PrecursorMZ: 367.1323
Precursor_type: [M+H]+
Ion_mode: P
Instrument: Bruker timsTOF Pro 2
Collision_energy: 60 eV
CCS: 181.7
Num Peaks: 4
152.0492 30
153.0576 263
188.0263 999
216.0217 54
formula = C20H19ClN4O
smiles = O=C(c1cc(-c2ccccn2)ccc1Cl)N1CCCC(c2ccn[nH]2)C1
